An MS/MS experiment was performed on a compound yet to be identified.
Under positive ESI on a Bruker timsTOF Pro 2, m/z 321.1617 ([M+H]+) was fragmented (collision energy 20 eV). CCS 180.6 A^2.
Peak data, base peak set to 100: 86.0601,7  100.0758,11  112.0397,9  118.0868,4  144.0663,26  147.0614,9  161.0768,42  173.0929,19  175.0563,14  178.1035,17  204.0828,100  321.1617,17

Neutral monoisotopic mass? 320.1536. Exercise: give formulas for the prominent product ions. 204.0828 C12H11FNO+; 161.0768 C11H10F+; 144.0663 C6H10NO3+. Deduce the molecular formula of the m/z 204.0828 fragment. C12H11FNO+. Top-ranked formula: C17H21FN2O3. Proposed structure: O(C)C(=O)CCCNC(=O)N1CC=C(c2ccc(F)cc2)CC1.
